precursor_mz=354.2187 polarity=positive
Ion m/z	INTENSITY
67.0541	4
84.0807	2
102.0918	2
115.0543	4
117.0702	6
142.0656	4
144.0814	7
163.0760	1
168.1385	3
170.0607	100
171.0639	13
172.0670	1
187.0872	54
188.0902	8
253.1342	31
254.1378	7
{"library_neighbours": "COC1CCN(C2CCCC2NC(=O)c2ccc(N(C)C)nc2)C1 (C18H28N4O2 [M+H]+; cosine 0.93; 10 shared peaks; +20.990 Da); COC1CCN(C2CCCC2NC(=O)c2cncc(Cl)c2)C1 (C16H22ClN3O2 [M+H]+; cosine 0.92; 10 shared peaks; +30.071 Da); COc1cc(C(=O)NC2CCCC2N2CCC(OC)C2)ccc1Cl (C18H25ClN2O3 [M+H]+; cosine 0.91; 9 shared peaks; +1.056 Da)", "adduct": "[M+H]+", "neutral_mass": "353.2103", "formula": "C21H27N3O2", "precursor_ion": "C21H28N3O2+", "fragments": "253.1342 C16H17N2O+, 187.0872 C11H11N2O+, 170.0607 C11H8NO+, 144.0814 C10H10N+, 117.0702 C9H9+", "rdbe": "10", "groups": "amide, methoxy, tertiary amine, nitrile, benzene ring, pyrrolidine", "smiles": "COC1CCN(C2CCCC2NC(=O)c2ccc(C3(C#N)CC3)cc2)C1", "instrument": "Bruker timsTOF Pro 2", "collision_energy": "40 eV", "ccs": "197.2"}
